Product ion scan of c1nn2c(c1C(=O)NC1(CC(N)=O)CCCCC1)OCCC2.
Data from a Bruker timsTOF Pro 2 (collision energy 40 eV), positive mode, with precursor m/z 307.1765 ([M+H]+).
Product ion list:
**strong, above 30% of base peak** 151.0507 [C7H7N2O2+] 123.0194 [C5H3N2O2+]
**medium, 5-30%** 168.0773 [C7H10N3O2+] 123.0813 [C8H11O+]
**weak, below 5%** 95.0860 [C7H11+]
CCS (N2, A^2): 170.5
